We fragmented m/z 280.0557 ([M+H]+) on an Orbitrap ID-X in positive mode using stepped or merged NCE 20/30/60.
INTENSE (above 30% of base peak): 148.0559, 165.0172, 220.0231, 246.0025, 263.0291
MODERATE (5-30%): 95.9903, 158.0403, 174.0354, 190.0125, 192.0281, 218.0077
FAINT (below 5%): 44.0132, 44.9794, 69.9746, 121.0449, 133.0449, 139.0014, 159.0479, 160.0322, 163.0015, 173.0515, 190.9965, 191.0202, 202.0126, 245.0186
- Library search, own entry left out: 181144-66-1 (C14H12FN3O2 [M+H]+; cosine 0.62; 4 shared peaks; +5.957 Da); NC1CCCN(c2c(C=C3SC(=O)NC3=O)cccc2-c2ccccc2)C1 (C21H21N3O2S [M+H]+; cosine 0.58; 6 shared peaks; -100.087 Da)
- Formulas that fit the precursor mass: C10H4F3N7 (+1.4 ppm), C12H10FN3O2S (+2.3 ppm), C10H15FNO3PS (-3.6 ppm), C17H7F2NO (-4.1 ppm), C10H12F2NO4P (+4.4 ppm); 20 CHNOPSFCl formulas within 5 ppm
- Formula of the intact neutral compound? C12H10FN3O2S
- Fragment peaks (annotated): 263.0291 C12H8FN2O2S+; 246.0025 C12H5FNO2S+; 245.0186 C12H6FN2OS+; 220.0231 C11H7FNOS+; 218.0077 C11H5FNOS+; 192.0281 C10H7FNS+; 190.0125 C10H5FNS+; 95.9903 C4H2NS+
- What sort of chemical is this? Thiophenes / Thiophene carboxylic acids and derivatives
- Assigned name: TPCA-1
- SMILES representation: NC(=O)Nc1sc(-c2ccc(F)cc2)cc1C(N)=O
